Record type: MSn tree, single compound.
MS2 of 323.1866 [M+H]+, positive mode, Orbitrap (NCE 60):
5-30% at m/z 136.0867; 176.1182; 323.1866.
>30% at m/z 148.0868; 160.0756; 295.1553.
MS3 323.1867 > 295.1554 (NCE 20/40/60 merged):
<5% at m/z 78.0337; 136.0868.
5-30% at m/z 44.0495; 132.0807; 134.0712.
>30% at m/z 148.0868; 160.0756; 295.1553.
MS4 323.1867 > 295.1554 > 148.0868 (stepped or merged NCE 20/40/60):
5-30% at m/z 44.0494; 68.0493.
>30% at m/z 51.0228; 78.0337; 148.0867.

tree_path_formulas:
C19H23N4O+ -(C2H4)-> C17H19N4O+ -(C9H9NO)-> C8H10N3+
1. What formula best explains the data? C19H22N4O
2. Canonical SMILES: c12cccc(=O)n1CC1CC2CN(c2cc(C3CCC3)ncn2)C1
